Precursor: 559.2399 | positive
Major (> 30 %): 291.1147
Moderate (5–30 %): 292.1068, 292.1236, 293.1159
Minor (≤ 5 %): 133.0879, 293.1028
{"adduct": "[2M+Na]+", "formula": "C13H20N2O2S", "rdbe": "5", "instrument": "Bruker timsTOF Pro 2", "collision_energy": "40 eV", "ccs": "229.0"}
